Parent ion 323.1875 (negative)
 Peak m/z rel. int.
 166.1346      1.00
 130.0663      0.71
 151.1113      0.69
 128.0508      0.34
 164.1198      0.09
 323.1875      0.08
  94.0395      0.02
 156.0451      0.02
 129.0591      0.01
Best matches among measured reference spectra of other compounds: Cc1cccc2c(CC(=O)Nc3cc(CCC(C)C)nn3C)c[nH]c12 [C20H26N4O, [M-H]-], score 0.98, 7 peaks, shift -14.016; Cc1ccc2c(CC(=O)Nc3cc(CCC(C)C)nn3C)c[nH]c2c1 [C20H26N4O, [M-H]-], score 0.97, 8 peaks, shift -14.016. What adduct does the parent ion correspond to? [M-H]-. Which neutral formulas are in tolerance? C19H24N4O (-0.7 ppm), C14H24F4N4 (+3.3 ppm), C18H28O5 (+3.4 ppm); 23 CHNOPSFCl formulas within 10 ppm. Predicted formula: C19H24N4O. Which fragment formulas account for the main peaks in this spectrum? 166.1346 C9H16N3-, 164.1198 C9H14N3-, 130.0663 C9H8N-, 128.0508 C9H6N-. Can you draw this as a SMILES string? CC(C)CCc1cc(NC(=O)Cc2c[nH]c3ccccc23)n(C)n1. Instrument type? Bruker timsTOF Pro 2. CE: 40 eV. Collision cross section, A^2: 201.4.
